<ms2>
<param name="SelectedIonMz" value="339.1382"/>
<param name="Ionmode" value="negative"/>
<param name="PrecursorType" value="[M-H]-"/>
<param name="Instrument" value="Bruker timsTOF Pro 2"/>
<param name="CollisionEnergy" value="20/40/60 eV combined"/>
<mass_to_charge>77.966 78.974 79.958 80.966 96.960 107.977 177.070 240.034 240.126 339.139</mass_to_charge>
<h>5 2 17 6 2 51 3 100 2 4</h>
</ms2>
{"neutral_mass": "340.1457", "candidate_formulas": "C14H26F2N2OS2 (0.0 ppm), C16H24N2O4S (-0.6 ppm), C14H26FO6P (+1.1 ppm), C12H26ClN4O3P (+7.0 ppm), C18H22F2O4 (-9.2 ppm); 60 CHNOPSFCl formulas within 10 ppm", "formula": "C16H24N2O4S", "smiles": "CC1CCCCN1S(=O)(=O)NCC(Cc1ccccc1)C(=O)O"}
